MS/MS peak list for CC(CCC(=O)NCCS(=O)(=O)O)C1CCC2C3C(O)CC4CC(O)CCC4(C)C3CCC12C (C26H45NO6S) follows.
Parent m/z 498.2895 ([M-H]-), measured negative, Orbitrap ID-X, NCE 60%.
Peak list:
peak 79.9568 10
peak 80.9646 5
peak 106.9802 8
peak 124.0067 10
peak 498.2874 100
